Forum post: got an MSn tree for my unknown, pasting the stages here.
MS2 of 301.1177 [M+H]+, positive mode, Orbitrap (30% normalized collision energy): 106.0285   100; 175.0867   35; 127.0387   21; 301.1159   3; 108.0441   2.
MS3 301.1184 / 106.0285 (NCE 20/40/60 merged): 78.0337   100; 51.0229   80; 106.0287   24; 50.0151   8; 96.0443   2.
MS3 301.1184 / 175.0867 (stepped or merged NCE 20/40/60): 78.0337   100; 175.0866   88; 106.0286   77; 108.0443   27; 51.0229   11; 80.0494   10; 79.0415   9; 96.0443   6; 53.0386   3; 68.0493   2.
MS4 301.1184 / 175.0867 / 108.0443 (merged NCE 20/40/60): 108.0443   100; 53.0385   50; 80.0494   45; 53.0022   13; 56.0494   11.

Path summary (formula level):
C16H17N2O4+, minus C10H13NO3 gives C6H4NO+
C16H17N2O4+, minus C6H6O3 gives C10H11N2O+, minus C4H5N gives C6H6NO+
{"formula": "C16H16N2O4", "smiles": "Cc1cc(OC2CCN(C(=O)c3cccnc3)C2)cc(=O)o1"}
